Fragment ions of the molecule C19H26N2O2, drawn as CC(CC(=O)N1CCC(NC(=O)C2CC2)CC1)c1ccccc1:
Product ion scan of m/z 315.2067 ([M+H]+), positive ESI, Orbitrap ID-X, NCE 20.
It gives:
84.0806 9 C5H10N+
105.0697 9 C8H9+
169.1334 100 C9H17N2O+
247.1804 13 C15H23N2O+
315.2067 29 C19H27N2O2+
